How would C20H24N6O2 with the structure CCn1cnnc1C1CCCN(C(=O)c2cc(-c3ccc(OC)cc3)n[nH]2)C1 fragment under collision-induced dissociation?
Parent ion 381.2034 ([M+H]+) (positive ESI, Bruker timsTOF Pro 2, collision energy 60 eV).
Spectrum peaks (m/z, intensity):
91.054	0.069 C7H7+
112.087	0.046 C5H10N3+
124.087	0.307 C6H10N3+
136.087	0.122 C7H10N3+
145.065	0.036
146.060	1.000
152.119	0.501 C8H14N3+
164.119	0.046 C9H14N3+
173.071	0.096 C10H9N2O+
181.145	0.067 C9H17N4+
186.043	0.037
201.066	0.458 C11H9N2O2+
Ion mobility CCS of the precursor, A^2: 199.4
